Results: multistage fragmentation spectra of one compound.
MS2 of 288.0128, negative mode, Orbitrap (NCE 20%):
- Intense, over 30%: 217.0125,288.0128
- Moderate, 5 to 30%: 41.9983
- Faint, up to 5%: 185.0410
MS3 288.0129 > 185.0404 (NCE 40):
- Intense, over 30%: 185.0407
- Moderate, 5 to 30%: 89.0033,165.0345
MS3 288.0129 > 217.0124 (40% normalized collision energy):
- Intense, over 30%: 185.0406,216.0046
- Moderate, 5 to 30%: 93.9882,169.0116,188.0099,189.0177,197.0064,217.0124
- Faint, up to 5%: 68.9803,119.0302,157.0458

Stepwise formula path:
C14H7FNO3S- -(C2HNO2S)-> C12H6FO-
C14H7FNO3S- -(C2HNO2)-> C12H6FOS-
- Selected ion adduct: [M-H]-
- Which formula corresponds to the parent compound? C14H8FNO3S
- Please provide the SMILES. O=C1NC(=O)C(=Cc2ccc(-c3ccc(F)cc3)o2)S1
